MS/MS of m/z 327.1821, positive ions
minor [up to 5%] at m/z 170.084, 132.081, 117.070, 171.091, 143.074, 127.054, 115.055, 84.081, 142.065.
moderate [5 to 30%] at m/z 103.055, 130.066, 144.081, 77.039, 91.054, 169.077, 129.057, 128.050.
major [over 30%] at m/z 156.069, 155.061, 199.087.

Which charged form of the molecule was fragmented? [M+H]+. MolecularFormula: C18H22N4O2. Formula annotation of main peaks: 199.087 C12H11N2O+; 156.069 C10H8N2+; 155.061 C10H7N2+; 91.054 C7H7+; 77.039 C6H5+. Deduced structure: Cc1ccc(-n2nc(C(=O)NC3CCC(=O)N(C)C3)cc2C)cc1. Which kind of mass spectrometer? Bruker timsTOF Pro 2. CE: 60 eV. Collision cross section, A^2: 189.1.
